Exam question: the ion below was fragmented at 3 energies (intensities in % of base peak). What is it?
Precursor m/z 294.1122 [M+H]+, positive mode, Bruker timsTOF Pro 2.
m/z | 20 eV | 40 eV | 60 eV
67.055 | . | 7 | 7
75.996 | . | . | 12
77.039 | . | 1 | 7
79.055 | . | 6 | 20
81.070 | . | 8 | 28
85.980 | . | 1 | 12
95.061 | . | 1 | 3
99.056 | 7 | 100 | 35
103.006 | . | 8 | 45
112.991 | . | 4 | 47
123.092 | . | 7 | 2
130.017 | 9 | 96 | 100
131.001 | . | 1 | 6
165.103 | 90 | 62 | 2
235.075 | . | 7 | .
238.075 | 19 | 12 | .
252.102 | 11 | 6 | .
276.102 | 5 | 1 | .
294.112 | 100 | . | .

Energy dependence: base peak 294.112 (C13H17ClN5O+) at low CE -> 130.017 (C4H5ClN3+) at high CE.
Formula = C13H16ClN5O
Smiles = Cc1nnc(CC2CCC(Nc3ncc(Cl)cn3)C2)o1
